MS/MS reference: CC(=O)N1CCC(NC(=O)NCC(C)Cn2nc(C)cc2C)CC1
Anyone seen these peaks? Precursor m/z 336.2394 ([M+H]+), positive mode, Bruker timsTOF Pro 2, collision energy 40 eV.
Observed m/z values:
	[194.129,100]
	[151.123,61]
	[97.077,26]
	[109.077,7]
	[84.082,4]
	[127.087,4]
	[169.098,3]
	[126.092,3]
	[240.172,3]
Collision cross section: 187.2
